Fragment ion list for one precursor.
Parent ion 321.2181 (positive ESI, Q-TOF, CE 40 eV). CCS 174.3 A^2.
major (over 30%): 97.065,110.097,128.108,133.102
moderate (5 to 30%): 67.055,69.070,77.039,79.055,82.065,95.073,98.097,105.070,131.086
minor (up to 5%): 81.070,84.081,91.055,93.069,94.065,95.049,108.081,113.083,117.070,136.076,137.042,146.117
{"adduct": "[M+H]+", "fragments": "133.102 C10H13+, 128.108 C7H14NO+, 110.097 C7H12N+, 97.065 C6H9O+, 67.055 C5H7+", "formula": "C18H28N2O3", "rdbe": "6", "smiles": "Cc1cccc(C)c1CCNC(=O)N(C)CC1(O)CCOCC1"}
